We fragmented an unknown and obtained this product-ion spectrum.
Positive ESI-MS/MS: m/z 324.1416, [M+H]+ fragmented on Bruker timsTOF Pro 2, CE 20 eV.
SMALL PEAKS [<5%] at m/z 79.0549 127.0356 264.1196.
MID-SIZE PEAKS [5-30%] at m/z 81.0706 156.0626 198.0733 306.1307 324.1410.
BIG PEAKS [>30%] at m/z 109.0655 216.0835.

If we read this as [M+H]+, the neutral should be 324.1416 - 1.0073 = 323.1343 Da.
Of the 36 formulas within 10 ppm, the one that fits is C17H19F2NO3 (+3.2 ppm, RDBE 8).
Major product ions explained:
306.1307 C17H18F2NO2+, loss of water (H2O)
216.0835 C10H12F2NO2+, loss of C7H8O
198.0733 C10H10F2NO+, loss of C7H10O2
156.0626 C8H8F2N+, loss of C9H12O3
81.0706 C6H9+, loss of C11H11F2NO3
Candidate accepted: O=C(O)CCN(Cc1cccc(F)c1F)C(=O)C1C2CCCC21, C17H19F2NO3.
